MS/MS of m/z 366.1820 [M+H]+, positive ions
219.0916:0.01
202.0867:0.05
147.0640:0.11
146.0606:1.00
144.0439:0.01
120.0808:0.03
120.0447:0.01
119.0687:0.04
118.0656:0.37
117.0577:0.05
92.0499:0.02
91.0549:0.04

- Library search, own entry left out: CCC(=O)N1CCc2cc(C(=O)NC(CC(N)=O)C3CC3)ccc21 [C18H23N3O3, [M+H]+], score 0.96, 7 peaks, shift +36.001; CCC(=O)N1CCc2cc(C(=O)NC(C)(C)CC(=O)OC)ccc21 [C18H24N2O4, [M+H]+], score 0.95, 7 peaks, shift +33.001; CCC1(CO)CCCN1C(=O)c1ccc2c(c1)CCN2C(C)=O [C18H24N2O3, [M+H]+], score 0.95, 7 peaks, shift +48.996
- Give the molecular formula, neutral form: C21H23N3O3
- Diagnostic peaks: 91.0549 = benzyl/tropylium
- Rings/DBs: 12
- Library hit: N-[3-(ethylcarbamoyl)phenyl]-1-propanoyl-2,3-dihydro-1H-indole-5-carboxamide
- Proposed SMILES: CCNC(=O)c1cccc(NC(=O)c2ccc3c(c2)CCN3C(=O)CC)c1
- Instrument: Bruker timsTOF Pro 2
- Energy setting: 60 eV
- Collision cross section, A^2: 200.8
